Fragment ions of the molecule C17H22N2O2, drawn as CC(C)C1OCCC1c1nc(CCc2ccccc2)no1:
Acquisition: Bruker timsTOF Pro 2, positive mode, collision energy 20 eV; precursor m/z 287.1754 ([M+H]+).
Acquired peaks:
Major [over 30%]:
147.092 [C9H11N2+]
Moderate [5 to 30%]:
173.072 [C10H9N2O+], 148.089, 130.066
Minor [up to 5%]:
95.086 [C7H11+], 287.176 [C17H23N2O2+]
